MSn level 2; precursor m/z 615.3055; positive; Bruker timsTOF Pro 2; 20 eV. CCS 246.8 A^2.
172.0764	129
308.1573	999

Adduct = [2M+H]+
Neutral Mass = 307.1496
Formula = C16H19F2N3O
Rdbe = 8
